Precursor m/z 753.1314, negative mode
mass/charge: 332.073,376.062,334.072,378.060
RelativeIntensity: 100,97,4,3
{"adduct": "[2M-H]-", "formula": "C15H20ClNO6S", "precursor_ion": "C30H39Cl2N2O12S2-", "fragments": "376.062 C15H19ClNO6S-; 332.073 C14H19ClNO4S-", "smiles": "COc1cc(Cl)c(S(=O)(=O)N2CCCCC2CC(=O)O)cc1OC", "instrument": "Bruker timsTOF Pro 2", "collision_energy": "20/40/60 eV combined", "ccs": "246.8"}
